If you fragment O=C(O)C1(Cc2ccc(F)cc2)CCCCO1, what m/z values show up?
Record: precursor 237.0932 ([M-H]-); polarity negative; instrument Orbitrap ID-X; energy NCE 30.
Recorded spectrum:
mz | abundance | label
--- | --- | ---
83.050 | 5 | C5H7O-
109.045 | 100 | C7H6F-
111.025 | 3 | 
135.061 | 6 | C9H8F-
153.035 | 5 | C8H6FO2-
161.077 | 5 | C11H10F-
163.092 | 3 | C11H12F-
191.087 | 8 | C12H12FO-
193.103 | 40 | C12H14FO-
237.092 | 52 | C13H14FO3-
